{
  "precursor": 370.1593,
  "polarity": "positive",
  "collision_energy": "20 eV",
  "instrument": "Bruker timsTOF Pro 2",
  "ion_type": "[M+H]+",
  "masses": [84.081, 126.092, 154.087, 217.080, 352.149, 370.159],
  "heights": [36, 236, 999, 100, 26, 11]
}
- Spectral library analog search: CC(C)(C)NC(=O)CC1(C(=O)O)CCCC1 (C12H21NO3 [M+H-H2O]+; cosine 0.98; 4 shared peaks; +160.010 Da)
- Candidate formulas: C11H25FN7O2PS (+2.2 ppm), C20H23N3O2S (+2.5 ppm), C10H18F3N9O3 (+9.6 ppm); 75 CHNOPSFCl formulas within 10 ppm
- Proposed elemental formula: C20H23N3O2S
- Which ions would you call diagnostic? 84.081 = tetrahydropyridinium (piperidine type)
- 2D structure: CC(=O)N1CCCCC1C(=O)Nc1nc(-c2ccc3c(c2)CCC3)cs1
